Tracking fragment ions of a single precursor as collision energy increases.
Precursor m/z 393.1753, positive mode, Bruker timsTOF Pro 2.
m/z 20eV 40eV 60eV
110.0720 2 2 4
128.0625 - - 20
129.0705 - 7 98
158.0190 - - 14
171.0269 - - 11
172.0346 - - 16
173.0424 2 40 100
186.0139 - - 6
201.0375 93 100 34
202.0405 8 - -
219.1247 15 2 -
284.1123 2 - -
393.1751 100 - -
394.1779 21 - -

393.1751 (C22H25N4OS+) is most intense at low collision energy but is overtaken by 173.0424 (C11H9S+) at high collision energy.
So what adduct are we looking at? [M+H]+
Major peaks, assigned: 219.1247 C11H15N4O+, 201.0375 C12H9OS+, 173.0424 C11H9S+, 172.0346 C11H8S+, 171.0269 C11H7S+, 158.0190 C10H6S+
Molecular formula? C22H24N4OS
Any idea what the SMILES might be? Cc1ccc(-c2ccsc2C(=O)N2CCC(N(C)c3cccnn3)CC2)cc1
